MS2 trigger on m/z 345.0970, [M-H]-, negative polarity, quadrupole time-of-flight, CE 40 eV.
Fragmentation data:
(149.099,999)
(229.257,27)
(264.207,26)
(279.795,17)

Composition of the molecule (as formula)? C17H13F3N4O. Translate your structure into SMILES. FC(F)(F)c1cccc(CNC(=O)c2cnn(-c3cccnc3)c2)c1.
